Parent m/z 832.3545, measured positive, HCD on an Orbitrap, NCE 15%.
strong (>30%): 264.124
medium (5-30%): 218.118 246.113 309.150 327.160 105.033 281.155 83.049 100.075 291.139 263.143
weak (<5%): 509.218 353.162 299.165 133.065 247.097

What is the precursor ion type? [M+H]+. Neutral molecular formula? C45H53NO14. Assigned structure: CC=C(C)C(=O)NC(c1ccccc1)C(O)C(=O)OC1CC2(O)C(OC(=O)c3ccccc3)C3C4(OC(C)=O)COC4CC(O)C3(C)C(=O)C(OC(C)=O)C(=C1C)C2(C)C. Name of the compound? Cephalomannine. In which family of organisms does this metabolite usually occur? Taxaceae.
